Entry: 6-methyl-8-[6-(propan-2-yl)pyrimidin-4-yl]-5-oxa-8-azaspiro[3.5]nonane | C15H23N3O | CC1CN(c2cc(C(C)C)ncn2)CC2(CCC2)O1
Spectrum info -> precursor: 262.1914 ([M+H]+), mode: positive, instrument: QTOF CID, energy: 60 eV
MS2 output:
134.0740	600
148.0876	697	C8H10N3+
150.1034	968	C8H12N3+
162.1031	999	C9H12N3+
190.1346	513	C11H16N3+
218.1293	828	C12H16N3O+
